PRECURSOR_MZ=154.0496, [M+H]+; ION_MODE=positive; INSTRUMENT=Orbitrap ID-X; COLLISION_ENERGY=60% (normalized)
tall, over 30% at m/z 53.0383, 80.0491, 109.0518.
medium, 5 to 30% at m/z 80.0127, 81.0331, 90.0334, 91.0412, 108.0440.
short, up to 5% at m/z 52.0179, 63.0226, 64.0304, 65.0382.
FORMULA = C7H7NO3
PRECURSOR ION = C7H8NO3+
FRAGMENTS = 109.0518 C6H7NO+; 108.0440 C6H6NO+; 91.0412 C6H5N+; 90.0334 C6H4N+; 80.0491 C5H6N+
RDBE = 5
GROUPS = carboxylic acid; pyridine
SMILES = c1[nH]c(=O)ccc1CC(=O)O
